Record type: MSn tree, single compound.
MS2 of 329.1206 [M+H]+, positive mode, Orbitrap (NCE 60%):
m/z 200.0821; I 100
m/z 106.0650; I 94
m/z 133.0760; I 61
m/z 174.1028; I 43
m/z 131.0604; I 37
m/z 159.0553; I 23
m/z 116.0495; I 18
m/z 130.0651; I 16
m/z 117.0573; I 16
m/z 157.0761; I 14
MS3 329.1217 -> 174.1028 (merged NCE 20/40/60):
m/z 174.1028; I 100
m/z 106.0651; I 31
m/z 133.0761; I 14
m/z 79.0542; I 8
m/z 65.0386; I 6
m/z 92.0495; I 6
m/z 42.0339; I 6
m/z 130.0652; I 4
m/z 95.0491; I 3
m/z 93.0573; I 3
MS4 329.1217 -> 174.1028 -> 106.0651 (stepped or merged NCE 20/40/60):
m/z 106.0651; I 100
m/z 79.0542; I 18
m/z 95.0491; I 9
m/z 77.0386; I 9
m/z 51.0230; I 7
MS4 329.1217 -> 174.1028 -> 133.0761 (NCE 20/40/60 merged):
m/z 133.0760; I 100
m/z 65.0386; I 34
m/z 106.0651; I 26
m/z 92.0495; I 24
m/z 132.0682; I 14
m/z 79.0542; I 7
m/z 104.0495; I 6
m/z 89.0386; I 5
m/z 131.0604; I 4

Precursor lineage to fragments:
C17H15F2N4O+ -(C7H3F2NO)-> C10H12N3+ -(C2H3N)-> C8H9N2+
- What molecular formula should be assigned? C17H14F2N4O
- Molecular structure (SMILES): c1(C)cc(NC(=O)Nc2ccc(F)c(F)c2)n(-c2ccccc2)n1
